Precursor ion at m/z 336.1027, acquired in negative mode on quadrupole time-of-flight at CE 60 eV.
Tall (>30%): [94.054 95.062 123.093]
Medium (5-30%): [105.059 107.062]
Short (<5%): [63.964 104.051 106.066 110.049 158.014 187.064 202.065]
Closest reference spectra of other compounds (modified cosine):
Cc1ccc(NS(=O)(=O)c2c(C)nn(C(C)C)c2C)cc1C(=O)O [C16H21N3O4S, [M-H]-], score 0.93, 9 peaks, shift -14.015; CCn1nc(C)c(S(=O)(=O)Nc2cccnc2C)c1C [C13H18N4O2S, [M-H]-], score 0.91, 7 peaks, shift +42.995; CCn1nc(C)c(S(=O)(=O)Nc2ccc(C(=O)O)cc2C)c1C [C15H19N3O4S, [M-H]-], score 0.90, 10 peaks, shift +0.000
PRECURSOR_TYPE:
[M-H]-
Candidate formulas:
C15H19N3O4S (+1.0 ppm), C16H15N7S (-2.9 ppm), C13H16FN7OS (-6.3 ppm), C11H15N9O2S (+9.0 ppm); 67 CHNOPSFCl formulas within 10 ppm
Elemental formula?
C15H19N3O4S
Formula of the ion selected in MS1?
C15H18N3O4S-
What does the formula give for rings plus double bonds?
8
Predicted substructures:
carboxylic acid; aniline nitrogen; sulfonamide; benzene ring; pyrazole
Enter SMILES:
CCn1nc(C)c(S(=O)(=O)Nc2ccc(C)c(C(=O)O)c2)c1C
